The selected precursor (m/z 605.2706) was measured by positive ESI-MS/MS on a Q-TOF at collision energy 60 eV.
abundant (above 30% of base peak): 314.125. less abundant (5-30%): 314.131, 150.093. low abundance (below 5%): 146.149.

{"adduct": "[2M+Na]+", "formula": "C15H21N3OS", "precursor_ion": "C30H42N6NaO2S2+", "smiles": "CCc1nc(NC(=O)c2cc(C)n(CC)c2C)sc1C"}
